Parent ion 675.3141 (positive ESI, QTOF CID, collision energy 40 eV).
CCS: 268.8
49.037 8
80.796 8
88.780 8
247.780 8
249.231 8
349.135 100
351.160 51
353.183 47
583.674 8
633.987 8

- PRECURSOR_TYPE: [2M+Na]+
- Write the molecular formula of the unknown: C19H22N2O3
- What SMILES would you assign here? Cc1ccccc1Oc1ccc(C(=O)NC2CCCOCC2)nc1
